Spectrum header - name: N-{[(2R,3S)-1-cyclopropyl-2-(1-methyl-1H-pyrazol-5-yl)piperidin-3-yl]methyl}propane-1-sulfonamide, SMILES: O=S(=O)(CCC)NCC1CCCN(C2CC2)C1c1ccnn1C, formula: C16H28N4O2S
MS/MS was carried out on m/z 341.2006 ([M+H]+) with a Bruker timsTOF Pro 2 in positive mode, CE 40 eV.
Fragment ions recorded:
dominant [above 30% of base peak] | 95.0608 [C5H7N2+], 135.0927 [C8H11N2+], 136.1124 [C9H14N+], 149.1076 [C9H13N2+], 161.1078 [C10H13N2+]
intermediate [5-30%] | 80.0500 [C5H6N+], 81.0579 [C5H7N+], 82.0652 [C5H8N+], 83.0606 [C4H7N2+], 94.0651 [C6H8N+], 96.0808 [C6H10N+], 97.0764 [C5H9N2+], 109.0764 [C6H9N2+], 122.0970 [C8H12N+], 123.1050 [C8H13N+], 133.0763 [C8H9N2+], 147.0919 [C9H11N2+], 178.1330 [C10H16N3+], 218.1659 [C13H20N3+], 284.1430 [C13H22N3O2S+]
